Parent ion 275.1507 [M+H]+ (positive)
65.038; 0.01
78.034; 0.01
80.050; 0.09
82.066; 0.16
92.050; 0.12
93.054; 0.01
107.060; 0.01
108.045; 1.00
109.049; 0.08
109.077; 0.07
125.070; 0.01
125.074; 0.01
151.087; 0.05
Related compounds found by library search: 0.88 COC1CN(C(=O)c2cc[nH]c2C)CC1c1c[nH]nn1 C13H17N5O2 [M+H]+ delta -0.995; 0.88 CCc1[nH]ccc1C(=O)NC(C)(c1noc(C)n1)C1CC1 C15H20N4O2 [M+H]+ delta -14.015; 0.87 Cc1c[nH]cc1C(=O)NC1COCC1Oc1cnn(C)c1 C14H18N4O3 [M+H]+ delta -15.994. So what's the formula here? C14H18N4O2. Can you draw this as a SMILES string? Cc1nc(C(C)(NC(=O)c2c[nH]cc2C)C2CC2)no1. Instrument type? Bruker timsTOF Pro 2. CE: 40 eV. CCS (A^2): 161.5.
